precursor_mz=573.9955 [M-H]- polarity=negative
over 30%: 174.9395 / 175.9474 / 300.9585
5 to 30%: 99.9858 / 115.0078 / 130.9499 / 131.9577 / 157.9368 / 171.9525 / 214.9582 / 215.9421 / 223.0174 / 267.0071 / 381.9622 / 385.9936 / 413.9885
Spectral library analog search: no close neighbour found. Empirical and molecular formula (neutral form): C17H17N7O8S4. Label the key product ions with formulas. 175.9474 C4H2NO3S2-; 171.9525 C5H2NO2S2-; 131.9577 C3H2NOS2-; 115.0078 C2H3N4S-; 99.9858 C3H2NOS-. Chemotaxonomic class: Organoheterocyclic compounds > Lactams > Beta lactams. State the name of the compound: cefotetan. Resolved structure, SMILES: COC1(NC(=O)C2SC(=C(C(N)=O)C(=O)O)S2)C(=O)N2C(C(=O)O)=C(CSc3nnnn3C)CSC21. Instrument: Orbitrap ID-X. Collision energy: NCE 20.
